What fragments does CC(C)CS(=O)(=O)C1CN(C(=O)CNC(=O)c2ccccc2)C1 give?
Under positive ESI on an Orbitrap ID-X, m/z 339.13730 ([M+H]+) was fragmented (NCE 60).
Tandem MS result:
strong (>30%): 105.03320 56.04930
medium (5-30%): 95.04882
